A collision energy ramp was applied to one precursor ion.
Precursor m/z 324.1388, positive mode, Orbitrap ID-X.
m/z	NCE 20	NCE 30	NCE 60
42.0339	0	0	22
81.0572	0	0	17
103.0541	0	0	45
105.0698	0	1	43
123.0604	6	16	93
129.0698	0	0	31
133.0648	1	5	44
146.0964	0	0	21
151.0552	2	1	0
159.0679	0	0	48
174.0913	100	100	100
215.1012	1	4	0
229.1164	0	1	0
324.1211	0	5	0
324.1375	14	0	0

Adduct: [M+H-H2O]+
Formula: C20H20FNO3
Smiles: CC(O)(CNC(=O)CCc1ccccc1F)c1cc2ccccc2o1
